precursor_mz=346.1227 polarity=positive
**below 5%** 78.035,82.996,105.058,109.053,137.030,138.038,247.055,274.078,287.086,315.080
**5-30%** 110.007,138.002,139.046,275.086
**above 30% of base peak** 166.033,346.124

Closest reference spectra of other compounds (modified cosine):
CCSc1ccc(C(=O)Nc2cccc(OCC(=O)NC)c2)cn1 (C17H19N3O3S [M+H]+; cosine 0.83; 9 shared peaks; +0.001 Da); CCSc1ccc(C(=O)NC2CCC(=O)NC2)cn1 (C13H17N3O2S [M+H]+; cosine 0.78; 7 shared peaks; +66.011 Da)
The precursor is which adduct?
[M+H]+
Formulas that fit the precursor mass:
C17H19N3O3S (+2.1 ppm), C14H17F2N3O5 (+5.2 ppm), C17H16FN3O4 (+8.5 ppm), C13H23Cl2F2N3O (-9.3 ppm); 73 CHNOPSFCl formulas within 10 ppm
Chemical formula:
C17H19N3O3S
Inferred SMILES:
CCSc1ccc(C(=O)Nc2ccc(OCC(=O)NC)cc2)cn1
MS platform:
Bruker timsTOF Pro 2
Collision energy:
20/40/60 eV combined
Collision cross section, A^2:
176.6
